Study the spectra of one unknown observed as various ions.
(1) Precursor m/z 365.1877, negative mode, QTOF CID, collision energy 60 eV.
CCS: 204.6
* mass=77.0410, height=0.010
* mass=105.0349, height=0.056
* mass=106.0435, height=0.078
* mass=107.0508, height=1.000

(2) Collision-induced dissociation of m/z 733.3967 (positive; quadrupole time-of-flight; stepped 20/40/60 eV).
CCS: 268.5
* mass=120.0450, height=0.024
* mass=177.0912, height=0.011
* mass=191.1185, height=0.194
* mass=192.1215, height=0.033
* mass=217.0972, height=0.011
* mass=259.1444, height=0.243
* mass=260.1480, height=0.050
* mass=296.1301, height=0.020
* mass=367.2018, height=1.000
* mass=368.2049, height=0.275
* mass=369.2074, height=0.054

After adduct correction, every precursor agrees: 366.1950 from 365.1877 as [M-H]-; 366.1947 from 733.3967 as [2M+H]+.
- What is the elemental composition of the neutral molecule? C22H26N2O3
- Fragment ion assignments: from the [2M+H]+ precursor, 367.2018 C22H27N2O3+, 259.1444 C15H19N2O2+, 191.1185 C11H15N2O+
- What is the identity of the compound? 4-(4-methylphenoxy)-N-[4-(pyrrolidine-1-carbonyl)phenyl]butanamide
- SMILES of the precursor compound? Cc1ccc(OCCCC(=O)Nc2ccc(C(=O)N3CCCC3)cc2)cc1
